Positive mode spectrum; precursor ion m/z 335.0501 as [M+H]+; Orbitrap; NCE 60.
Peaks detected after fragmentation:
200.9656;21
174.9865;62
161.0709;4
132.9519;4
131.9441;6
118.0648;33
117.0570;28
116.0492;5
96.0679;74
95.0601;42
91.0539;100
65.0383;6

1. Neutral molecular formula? C14H15BrN4O
2. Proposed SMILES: Cc1ccccc1C=NNC(=O)c1c(Br)c(C)nn1C
